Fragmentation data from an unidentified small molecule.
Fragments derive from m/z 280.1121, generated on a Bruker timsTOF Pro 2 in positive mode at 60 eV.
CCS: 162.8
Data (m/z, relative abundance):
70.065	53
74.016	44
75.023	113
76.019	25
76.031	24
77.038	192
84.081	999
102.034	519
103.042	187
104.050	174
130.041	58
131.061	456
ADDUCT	[M+H]+
FORMULA	C13H17N3O2S
SMILES	CN(c1cccc(C#N)c1)S(=O)(=O)N1CCCCC1
